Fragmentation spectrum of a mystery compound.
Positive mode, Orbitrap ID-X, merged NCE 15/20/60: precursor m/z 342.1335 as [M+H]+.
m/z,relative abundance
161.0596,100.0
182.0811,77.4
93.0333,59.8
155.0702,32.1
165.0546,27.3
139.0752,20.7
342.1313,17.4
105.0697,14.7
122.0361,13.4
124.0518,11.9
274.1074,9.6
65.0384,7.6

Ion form [M+H]+; neutral M computed as 342.1335 - 1.0073 = 341.1262.
Accurate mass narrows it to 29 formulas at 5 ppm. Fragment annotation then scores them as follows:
C19H19NO5 -0.3 ppm, 100%
C14H20ClN5O3 +2.2 ppm, 100%
C12H19N7O3S -2.3 ppm, 100%
Result: C19H19NO5 (-0.3 ppm, RDBE 11). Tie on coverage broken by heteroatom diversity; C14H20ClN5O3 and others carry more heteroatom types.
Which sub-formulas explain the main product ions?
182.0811 C9H12NO3+, loss of C10H8O2
165.0546 C9H9O3+, loss of C10H11NO2
161.0596 C10H9O2+, loss of C9H11NO3
139.0752 C8H11O2+, loss of C11H9NO3
122.0361 C7H6O2+, loss of C12H14NO3
105.0697 C8H9+, loss of C11H11NO5
93.0333 C6H5O+, loss of C13H15NO4
Structural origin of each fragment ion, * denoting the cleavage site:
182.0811 *NC(=O)c1cc(OC)cc(OC)c1
165.0546 *C(=O)c1cc(OC)cc(OC)c1
161.0596 *CC(c1ccco1)c1ccco1
139.0752 *c1cc(OC)cc(OC)c1
It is N-[2,2-bis(furan-2-yl)ethyl]-3,5-dimethoxybenzamide, C19H19NO5; SMILES string COc1cc(OC)cc(C(=O)NCC(c2ccco2)c2ccco2)c1.
